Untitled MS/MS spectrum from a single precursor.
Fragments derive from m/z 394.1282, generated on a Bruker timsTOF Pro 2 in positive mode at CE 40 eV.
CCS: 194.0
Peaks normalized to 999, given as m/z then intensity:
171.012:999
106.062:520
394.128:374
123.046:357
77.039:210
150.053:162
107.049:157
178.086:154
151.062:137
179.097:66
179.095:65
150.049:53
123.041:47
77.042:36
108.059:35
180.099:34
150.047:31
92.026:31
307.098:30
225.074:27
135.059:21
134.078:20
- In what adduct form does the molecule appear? [M+Na]+
- Which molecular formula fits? C17H25NO6S
- Report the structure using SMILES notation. CCOC(=O)C1CCCCN1S(=O)(=O)c1cc(OC)c(OC)cc1C
